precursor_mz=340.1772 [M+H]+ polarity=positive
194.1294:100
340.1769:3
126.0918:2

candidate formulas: C9H23FN9O2P (+0.8 ppm), C18H21N5O2 (+1.2 ppm), C15H27F2NO3S (+5.8 ppm), C18H26FNO2S (+9.1 ppm); 33 CHNOPSFCl formulas within 10 ppm
formula: C18H21N5O2
smiles: CC(c1nc(-c2ccccc2)no1)N1CCOC(Cn2cccn2)C1
instrument: Bruker timsTOF Pro 2
collision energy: 20 eV
ccs: 179.8
